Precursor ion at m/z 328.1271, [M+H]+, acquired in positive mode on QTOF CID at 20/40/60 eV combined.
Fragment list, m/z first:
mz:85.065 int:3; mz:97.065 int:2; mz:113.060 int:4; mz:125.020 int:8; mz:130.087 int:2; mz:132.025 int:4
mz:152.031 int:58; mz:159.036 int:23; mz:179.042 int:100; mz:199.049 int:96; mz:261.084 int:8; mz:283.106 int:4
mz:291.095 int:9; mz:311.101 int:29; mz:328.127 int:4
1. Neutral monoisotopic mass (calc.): 327.1195
2. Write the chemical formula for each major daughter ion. 311.101 C15H14F3N2O2+; 291.095 C15H13F2N2O2+; 199.049 C9H6F3N2+; 132.025 C8H3FN+; 113.060 C6H9O2+
3. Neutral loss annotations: H3N (ammonia) to 311.101
4. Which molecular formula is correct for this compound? C15H16F3N3O2
5. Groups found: amide; aniline nitrogen; nitrile; benzene ring; trifluoromethyl
6. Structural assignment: N#Cc1ccc(C(F)(F)F)c(NCC2(C(N)=O)CCOCC2)c1
